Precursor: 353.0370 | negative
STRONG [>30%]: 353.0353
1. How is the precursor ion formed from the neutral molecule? [M-H]-
2. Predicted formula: C15H15ClN2O4S
3. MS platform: Orbitrap ID-X
4. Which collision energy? NCE 20%
